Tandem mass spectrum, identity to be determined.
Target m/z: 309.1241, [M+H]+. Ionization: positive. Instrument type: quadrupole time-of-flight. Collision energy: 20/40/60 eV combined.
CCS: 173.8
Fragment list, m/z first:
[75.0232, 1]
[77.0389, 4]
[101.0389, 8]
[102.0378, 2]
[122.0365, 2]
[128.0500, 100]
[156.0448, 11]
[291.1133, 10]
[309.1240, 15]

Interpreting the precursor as [M+H]+ gives M = 309.1241 - 1.0073, i.e. 308.1168 Da.
43 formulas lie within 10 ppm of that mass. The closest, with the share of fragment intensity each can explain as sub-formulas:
C18H16N2O3 +2.4 ppm, 99%
C8H14F2N8O3 +3.7 ppm, 93%
C13H17ClN6O +5.1 ppm, 97%
C12H17N6O2P +5.7 ppm, 99%
Parsimony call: C18H16N2O3 (+2.4 ppm, RDBE 12) beats C12H17N6O2P, which covers the fragments equally but needs more heteroatom kinds.
Fragment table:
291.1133 C18H15N2O2+, loss of water (H2O)
156.0448 C10H6NO+, loss of C8H11NO2
128.0500 C9H6N+, loss of C9H11NO3
101.0389 C8H5+, loss of C10H12N2O3
77.0389 C6H5+, loss of C12H12N2O3; phenyl
Spectrum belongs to N-(3,5-dimethoxyphenyl)isoquinoline-1-carboxamide (C18H16N2O3); structure given as COc1cc(NC(=O)c2nccc3ccccc23)cc(OC)c1.
